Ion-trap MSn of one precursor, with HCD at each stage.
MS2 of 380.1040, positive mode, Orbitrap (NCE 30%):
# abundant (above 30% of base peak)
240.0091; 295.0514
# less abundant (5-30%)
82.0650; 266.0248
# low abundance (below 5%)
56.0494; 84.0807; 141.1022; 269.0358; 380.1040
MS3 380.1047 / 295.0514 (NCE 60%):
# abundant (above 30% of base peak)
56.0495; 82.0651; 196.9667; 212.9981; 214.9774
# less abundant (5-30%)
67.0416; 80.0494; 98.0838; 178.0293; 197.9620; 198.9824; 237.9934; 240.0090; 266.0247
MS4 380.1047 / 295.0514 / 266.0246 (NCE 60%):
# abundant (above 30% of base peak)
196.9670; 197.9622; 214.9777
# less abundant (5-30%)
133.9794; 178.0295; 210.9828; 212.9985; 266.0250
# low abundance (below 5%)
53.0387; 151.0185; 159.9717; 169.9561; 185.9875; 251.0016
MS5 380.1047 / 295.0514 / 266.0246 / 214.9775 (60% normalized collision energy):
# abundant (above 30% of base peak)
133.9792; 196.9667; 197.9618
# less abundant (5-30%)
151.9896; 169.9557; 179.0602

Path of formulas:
C17H20Cl2N5O+, minus C4H7NO gives C13H13Cl2N4+, minus CH3N gives C12H10Cl2N3+
1. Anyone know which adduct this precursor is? [M+H]+
2. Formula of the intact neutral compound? C17H19Cl2N5O
3. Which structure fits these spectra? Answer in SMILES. O=C(CN1CCN(c2cnc3cc(Cl)c(Cl)cc3n2)CC1)NC1CC1
